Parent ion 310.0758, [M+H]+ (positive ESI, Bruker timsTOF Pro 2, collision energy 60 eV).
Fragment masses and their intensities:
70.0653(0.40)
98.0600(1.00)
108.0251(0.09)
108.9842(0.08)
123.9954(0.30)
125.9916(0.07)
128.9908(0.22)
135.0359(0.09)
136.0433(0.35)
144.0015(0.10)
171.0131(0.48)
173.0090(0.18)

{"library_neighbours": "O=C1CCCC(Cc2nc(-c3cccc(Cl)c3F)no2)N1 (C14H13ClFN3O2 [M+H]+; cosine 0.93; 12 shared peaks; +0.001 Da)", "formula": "C14H13ClFN3O2", "precursor_ion": "C14H14ClFN3O2+", "rdbe": "9", "groups": "lactam; benzene ring; aryl fluoride; aryl chloride", "name": "6-{[3-(4-chloro-2-fluorophenyl)-1,2,4-oxadiazol-5-yl]methyl}piperidin-2-one", "smiles": "c1cc(Cl)cc(F)c1-c1noc(CC2CCCC(=O)N2)n1"}
